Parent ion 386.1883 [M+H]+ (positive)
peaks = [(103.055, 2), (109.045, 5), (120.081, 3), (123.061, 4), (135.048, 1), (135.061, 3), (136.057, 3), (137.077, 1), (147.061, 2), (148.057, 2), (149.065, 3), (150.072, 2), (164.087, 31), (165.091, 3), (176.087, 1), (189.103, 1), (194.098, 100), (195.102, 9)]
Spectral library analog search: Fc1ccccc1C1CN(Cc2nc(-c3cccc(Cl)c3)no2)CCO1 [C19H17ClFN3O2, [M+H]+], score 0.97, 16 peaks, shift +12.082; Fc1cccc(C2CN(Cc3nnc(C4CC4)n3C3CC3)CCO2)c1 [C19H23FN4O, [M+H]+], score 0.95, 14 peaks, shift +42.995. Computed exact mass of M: 385.1802. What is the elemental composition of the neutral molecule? C21H24FN3O3. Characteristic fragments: 109.045 = fluorobenzyl. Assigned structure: CNC(=O)C(NC(=O)CN1CCOC(c2cccc(F)c2)C1)c1ccccc1. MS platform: Bruker timsTOF Pro 2. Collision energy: 40 eV. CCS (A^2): 199.9.
